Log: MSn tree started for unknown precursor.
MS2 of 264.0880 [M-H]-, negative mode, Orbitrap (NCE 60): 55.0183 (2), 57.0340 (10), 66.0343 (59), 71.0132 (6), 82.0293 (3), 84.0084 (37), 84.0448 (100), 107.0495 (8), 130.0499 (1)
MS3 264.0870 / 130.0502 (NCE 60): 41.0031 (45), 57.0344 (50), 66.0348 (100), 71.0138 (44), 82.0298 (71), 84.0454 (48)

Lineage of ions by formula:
C13H14NO5-, minus C8H6O2 gives C5H8NO3-
MolecularFormula:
C13H15NO5
Based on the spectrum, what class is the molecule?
Organic acids and derivatives / Carboxylic acids and derivatives
Best-matching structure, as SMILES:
O(Cc1ccccc1)C(=O)N1CC(O)CC1C(=O)O
